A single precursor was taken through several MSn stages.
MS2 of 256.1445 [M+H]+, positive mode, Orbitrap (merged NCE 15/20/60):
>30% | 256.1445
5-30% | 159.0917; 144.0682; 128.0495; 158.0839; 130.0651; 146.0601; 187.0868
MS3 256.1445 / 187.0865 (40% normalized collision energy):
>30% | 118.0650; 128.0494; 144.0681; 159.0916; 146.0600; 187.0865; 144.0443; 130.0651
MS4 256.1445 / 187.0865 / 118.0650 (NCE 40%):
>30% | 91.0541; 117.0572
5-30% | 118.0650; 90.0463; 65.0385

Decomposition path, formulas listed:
C15H18N3O+, minus C4H7N gives C11H11N2O+
Question: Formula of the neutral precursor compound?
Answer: C15H17N3O
Question: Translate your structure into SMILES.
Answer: CNc1cc(C(=O)N2CCCC2)c2ccccc2n1
